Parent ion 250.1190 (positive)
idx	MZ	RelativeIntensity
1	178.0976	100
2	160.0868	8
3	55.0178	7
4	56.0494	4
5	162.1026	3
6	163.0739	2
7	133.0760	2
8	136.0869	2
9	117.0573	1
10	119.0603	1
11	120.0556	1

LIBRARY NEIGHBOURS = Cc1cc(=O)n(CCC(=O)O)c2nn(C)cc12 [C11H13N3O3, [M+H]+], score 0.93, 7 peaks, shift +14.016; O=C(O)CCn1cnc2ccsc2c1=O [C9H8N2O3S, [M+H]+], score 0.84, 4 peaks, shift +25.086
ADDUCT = [M+H]+
FORMULA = C12H15N3O3
PRECURSOR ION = C12H16N3O3+
FRAGMENTS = 178.0976 C9H12N3O+; 160.0868 C9H10N3+; 55.0178 C3H3O+
SMILES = Cc1cc(=O)n(CCC(=O)O)c2nn(C)c(C)c12
INSTRUMENT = Orbitrap ID-X
COLLISION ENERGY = 60% (normalized)
